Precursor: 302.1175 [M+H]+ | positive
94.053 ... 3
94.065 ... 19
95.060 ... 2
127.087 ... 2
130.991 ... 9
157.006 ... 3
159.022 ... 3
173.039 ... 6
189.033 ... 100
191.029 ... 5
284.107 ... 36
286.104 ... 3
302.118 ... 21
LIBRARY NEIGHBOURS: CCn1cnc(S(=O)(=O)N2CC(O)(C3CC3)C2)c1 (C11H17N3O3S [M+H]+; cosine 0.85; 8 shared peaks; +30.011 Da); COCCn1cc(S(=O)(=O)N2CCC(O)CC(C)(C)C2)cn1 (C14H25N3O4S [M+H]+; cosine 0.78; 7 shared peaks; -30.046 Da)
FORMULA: C12H19N3O4S
FRAGMENTS: 284.107 C12H18N3O3S+; 189.033 C6H9N2O3S+; 94.065 C6H8N+
RDBE: 5
SMILES: COCCn1cc(S(=O)(=O)N2CC(O)C3(CC3)C2)cn1
INSTRUMENT: Bruker timsTOF Pro 2
COLLISION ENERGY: 20/40/60 eV combined
CCS: 169.7
